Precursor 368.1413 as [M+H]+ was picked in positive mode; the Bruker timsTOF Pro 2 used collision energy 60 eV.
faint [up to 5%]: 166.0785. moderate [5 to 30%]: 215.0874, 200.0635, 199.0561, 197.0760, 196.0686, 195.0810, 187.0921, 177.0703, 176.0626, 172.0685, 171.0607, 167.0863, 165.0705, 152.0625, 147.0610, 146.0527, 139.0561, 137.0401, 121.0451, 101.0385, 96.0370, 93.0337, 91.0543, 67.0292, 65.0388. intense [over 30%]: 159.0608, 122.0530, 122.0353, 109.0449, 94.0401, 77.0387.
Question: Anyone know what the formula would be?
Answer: C20H18FN3O3
Question: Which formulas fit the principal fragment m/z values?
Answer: 122.0530 C8H7F+, 122.0353 C5H4N3O+, 109.0449 C7H6F+, 94.0401 C4H4N3+, 77.0387 C6H5+
Question: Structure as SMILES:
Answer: COC(=O)c1ccc(NC(C)c2ccc(Oc3ccccc3)c(F)c2)nn1
